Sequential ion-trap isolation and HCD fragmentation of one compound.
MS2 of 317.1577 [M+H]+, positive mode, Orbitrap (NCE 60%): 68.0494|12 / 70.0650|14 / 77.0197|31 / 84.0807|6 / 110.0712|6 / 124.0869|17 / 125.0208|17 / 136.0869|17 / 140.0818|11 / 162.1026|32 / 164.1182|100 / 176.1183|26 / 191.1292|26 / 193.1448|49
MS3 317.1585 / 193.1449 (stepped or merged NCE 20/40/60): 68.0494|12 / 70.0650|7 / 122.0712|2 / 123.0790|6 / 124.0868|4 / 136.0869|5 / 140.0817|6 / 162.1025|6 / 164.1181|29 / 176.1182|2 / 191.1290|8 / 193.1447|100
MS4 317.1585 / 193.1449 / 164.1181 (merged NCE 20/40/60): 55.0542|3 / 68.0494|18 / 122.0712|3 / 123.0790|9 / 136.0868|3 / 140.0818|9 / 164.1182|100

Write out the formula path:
C14H20F3N4O+, minus C4H3F3O gives C10H17N4+, minus CH3N gives C9H14N3+
- What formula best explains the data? C14H19F3N4O
- Propose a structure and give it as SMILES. O=C(CCC(F)(F)F)N1CCCC(c2n[nH]c(C3CC3)n2)C1
